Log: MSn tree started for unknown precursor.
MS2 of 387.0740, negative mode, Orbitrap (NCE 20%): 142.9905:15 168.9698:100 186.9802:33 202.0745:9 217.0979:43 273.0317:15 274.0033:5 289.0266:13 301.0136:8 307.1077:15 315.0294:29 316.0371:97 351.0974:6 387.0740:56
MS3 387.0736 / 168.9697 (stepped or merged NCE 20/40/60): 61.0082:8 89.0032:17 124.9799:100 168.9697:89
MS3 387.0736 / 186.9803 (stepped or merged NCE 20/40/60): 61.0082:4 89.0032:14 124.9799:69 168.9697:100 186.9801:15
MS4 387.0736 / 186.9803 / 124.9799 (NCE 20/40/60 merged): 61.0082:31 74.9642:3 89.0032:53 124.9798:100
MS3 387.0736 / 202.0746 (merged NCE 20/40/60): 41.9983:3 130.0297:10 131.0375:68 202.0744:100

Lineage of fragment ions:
C19H16ClN2O5-, minus C8H6ClO3 gives C11H10N2O2-
{"adduct": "[M-H]-", "formula": "C19H17ClN2O5", "class": "Phenols / Benzenediols", "smiles": "CCNC(=O)c1noc(-c2cc(Cl)c(O)cc2O)c1-c1ccc(OC)cc1"}
